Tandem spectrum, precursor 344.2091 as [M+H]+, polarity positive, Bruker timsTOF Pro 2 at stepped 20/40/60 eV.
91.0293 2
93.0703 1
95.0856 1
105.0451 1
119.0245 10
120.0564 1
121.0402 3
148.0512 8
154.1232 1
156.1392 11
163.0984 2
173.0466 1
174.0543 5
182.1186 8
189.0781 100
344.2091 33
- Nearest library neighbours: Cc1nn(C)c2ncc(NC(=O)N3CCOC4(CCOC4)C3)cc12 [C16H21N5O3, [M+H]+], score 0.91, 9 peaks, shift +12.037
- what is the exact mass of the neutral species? 343.2008
- Which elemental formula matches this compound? C18H25N5O2
- Parent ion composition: C18H26N5O2+
- Write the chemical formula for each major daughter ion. 189.0781 C9H9N4O+, 182.1186 C10H16NO2+, 156.1392 C9H18NO+
- Library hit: N-{1,3-dimethyl-1H-pyrazolo[3,4-b]pyridin-5-yl}-2-(oxan-4-yl)pyrrolidine-1-carboxamide
- Report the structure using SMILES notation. Cc1nn(C)c2ncc(NC(=O)N3CCCC3C3CCOCC3)cc12
